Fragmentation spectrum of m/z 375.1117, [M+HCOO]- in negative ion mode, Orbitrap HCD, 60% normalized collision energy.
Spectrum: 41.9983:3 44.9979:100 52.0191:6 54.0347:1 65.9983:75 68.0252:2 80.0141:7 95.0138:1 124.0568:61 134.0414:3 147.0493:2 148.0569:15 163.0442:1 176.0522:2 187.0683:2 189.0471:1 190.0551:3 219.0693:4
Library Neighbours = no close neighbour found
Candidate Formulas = C9H21ClFN6O2P (-0.4 ppm), C16H15FN4O3 (+2.1 ppm), C9H23N4O5PS (+2.5 ppm), C12H19F4N2O2P (+4.5 ppm); 29 CHNOPSFCl formulas within 5 ppm
Formula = C16H15FN4O3
Groups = amide; alcohol; benzene ring; furan; aryl fluoride
Smiles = Cc1c(F)cccc1NC(=O)c1cn(CC(O)c2ccco2)nn1
